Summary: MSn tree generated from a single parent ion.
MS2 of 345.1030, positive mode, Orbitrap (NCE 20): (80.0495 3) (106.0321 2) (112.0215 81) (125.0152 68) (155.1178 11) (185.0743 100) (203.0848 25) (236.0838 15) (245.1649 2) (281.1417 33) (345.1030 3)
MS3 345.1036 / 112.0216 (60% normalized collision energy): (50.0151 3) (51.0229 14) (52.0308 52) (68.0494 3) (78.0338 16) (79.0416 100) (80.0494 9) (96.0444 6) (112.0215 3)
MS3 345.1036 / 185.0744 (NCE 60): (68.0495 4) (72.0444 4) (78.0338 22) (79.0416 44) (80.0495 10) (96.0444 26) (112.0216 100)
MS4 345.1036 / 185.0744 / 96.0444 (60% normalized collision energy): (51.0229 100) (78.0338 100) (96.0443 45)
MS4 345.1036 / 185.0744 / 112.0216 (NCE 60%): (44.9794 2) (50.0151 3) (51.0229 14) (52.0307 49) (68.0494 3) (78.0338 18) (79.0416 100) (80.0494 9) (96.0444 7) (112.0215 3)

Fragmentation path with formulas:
C15H22ClN2O3S+, minus C10H16ClNO3 gives C5H6NS+
C15H22ClN2O3S+, minus C7H9ClO2 gives C8H13N2OS+, minus C3H7NS gives C5H6NO+
C15H22ClN2O3S+, minus C7H9ClO2 gives C8H13N2OS+, minus C3H7NO gives C5H6NS+
Q: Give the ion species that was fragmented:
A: [M+H]+
Q: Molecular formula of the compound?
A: C15H21ClN2O3S
Q: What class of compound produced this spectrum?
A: Organoheterocyclic compounds > Piperidines > Piperidinecarboxylic acids and derivatives
Q: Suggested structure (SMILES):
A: CN(C)C(=O)C1CCN(S(=O)(=O)Cc2ccc(Cl)cc2)CC1
